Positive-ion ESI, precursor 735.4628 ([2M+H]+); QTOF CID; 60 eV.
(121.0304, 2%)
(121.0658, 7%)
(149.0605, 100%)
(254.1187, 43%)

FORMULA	C22H29N3O2
NAME	2-ethoxy-N-{4-[(4-ethylpiperazin-1-yl)methyl]phenyl}benzamide
SMILES	c1cc(CN2CCN(CC)CC2)ccc1NC(=O)c1ccccc1OCC
